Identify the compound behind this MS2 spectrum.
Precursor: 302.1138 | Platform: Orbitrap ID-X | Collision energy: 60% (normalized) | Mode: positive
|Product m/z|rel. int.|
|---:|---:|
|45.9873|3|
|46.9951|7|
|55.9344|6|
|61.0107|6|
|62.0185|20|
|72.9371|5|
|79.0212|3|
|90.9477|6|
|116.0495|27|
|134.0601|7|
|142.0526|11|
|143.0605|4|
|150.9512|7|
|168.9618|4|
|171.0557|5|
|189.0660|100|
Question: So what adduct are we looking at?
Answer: [M+H]+
Question: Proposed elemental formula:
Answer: C15H15N3O4
Question: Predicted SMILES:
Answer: C1(NC(=O)c2ccn(-c3ccccc3)n2)(C(=O)O)CCOC1
